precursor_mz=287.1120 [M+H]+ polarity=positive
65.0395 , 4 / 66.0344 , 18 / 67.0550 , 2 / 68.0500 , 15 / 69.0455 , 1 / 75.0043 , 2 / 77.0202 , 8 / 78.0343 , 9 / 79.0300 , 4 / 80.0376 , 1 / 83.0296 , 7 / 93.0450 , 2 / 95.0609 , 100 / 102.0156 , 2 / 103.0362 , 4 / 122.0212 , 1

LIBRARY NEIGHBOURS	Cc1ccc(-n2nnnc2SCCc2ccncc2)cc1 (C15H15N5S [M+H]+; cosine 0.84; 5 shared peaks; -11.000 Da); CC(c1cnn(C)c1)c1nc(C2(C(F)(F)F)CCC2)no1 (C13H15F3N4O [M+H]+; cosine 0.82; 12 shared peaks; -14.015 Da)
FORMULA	C12H13F3N4O
GROUPS	pyrazole, trifluoromethyl
SMILES	Cc1ccn(Cc2nc(C3(C(F)(F)F)CCC3)no2)n1
INSTRUMENT	Bruker timsTOF Pro 2
COLLISION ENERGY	60 eV
CCS	159.5
